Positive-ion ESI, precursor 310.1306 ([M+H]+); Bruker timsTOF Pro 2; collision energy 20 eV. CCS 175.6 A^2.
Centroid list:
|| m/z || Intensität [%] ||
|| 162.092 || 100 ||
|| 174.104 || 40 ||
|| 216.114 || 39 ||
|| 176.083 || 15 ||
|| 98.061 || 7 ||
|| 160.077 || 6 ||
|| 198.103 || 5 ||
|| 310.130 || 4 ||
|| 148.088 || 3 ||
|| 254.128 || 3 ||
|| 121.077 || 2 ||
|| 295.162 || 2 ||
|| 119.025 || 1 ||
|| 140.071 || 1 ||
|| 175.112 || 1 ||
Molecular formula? C16H15N5O2
Q: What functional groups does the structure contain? amide; benzene ring; pyridine; morpholine
Inferred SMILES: O=C(c1ccc2nnnn2c1)N1CCOC(c2ccccc2)C1
What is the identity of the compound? 2-phenyl-4-{[1,2,3,4]tetrazolo[1,5-a]pyridine-6-carbonyl}morpholine
